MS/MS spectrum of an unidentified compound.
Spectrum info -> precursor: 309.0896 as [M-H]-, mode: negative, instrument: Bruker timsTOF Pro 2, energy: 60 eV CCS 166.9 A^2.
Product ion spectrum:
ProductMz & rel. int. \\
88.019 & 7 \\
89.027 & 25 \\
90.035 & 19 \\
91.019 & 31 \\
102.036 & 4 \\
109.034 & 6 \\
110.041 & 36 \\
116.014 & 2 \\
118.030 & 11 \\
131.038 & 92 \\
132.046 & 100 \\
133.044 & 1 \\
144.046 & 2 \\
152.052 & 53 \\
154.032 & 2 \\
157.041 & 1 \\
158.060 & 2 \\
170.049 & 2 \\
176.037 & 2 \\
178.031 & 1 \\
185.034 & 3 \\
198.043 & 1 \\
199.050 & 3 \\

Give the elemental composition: C14H15FN2O5. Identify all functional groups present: carboxylic acid, amide, benzene ring, morpholine, aryl fluoride. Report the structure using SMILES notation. CC(=O)Nc1cc(C(=O)N2CCOCC2C(=O)O)ccc1F.
